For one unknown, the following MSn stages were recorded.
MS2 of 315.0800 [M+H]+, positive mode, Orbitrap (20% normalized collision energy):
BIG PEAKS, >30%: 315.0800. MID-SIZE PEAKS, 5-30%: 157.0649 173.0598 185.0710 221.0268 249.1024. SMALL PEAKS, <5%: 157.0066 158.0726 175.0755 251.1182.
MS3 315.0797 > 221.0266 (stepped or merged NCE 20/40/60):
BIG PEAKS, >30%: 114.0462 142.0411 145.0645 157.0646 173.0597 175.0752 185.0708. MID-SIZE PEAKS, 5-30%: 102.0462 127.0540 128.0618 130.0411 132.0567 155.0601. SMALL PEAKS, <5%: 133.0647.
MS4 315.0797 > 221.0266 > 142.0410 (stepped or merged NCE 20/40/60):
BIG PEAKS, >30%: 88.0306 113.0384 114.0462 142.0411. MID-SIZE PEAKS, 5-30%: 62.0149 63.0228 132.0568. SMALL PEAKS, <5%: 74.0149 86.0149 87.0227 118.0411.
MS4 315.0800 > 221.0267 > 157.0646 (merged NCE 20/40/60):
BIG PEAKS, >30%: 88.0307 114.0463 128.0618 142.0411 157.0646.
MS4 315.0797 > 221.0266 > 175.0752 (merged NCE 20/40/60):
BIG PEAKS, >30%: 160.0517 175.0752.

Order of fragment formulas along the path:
C16H15N2O3S+ -(C5H6N2)-> C11H9O3S+ -(CH3O2S)-> C10H6O+
C16H15N2O3S+ -(C5H6N2)-> C11H9O3S+ -(O2S)-> C11H9O+
Identify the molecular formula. C16H14N2O3S. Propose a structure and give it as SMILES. COc1ccc2cc(S(=O)(=O)Nc3ccccn3)ccc2c1.
